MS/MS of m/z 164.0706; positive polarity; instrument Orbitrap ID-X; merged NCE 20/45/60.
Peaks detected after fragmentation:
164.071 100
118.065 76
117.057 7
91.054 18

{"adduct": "[M+H]+", "candidate_formulas": "C9H9NO2 (0.0 ppm)", "formula": "C9H9NO2", "precursor_ion": "C9H10NO2+", "groups": "carboxylic acid; pyridine", "smiles": "n1ccc2c(c1)CC(C(=O)O)C2"}
